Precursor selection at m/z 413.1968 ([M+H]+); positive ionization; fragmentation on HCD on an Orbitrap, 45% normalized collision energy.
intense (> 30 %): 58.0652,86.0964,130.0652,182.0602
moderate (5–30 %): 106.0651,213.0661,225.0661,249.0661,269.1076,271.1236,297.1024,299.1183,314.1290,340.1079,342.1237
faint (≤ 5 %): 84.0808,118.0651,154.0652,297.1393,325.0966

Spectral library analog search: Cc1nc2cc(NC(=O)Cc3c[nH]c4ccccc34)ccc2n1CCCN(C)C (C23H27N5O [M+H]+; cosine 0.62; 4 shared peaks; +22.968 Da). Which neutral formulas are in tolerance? C17H34ClFN4S2 (-0.5 ppm), C25H24N4O2 (-1.0 ppm), C18H24N10S (-2.6 ppm), C19H35Cl2FN2S (+3.2 ppm), C19H30Cl2N6 (-3.3 ppm); 56 CHNOPSFCl formulas within 5 ppm. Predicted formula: C25H24N4O2. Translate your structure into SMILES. CN(C)CCCn1cc(C2=C(c3c[nH]c4ccccc34)C(=O)NC2=O)c2ccccc21. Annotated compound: bisindolylmaleimide i.
